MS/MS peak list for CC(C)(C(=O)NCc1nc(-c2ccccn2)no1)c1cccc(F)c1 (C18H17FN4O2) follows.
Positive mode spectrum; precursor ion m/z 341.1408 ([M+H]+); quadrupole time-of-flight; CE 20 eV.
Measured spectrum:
**intense (above 30% of base peak)** 137.0767, 177.0777, 341.1416
**faint (below 5%)** 109.0454, 148.0512
